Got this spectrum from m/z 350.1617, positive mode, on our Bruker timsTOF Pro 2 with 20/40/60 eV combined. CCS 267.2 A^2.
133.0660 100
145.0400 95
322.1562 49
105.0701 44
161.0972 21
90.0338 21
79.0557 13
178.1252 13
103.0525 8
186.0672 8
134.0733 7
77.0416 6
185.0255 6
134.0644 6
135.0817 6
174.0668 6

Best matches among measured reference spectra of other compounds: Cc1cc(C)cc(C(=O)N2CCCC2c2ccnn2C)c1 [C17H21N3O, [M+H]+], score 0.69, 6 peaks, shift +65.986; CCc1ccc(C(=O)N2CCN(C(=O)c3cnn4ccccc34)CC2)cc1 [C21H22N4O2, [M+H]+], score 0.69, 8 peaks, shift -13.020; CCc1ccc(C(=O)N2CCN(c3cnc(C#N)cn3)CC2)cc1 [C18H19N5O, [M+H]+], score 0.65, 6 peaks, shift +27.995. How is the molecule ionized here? [M+H]+. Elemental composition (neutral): C19H19N5O2. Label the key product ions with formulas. 161.0972 C11H13O+, 133.0660 C9H9O+, 105.0701 C8H9+. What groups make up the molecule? amide; benzene ring. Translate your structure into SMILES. CCOc1ccc2c(c1)CN(C(=O)c1ccccc1-n1cnnn1)CC2.
